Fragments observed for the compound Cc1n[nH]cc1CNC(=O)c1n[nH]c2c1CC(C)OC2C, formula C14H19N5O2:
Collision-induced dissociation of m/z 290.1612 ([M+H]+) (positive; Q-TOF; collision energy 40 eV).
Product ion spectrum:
High [>30%]: m/z 95.0614,135.0561,179.0820
Low [<5%]: m/z 83.0614
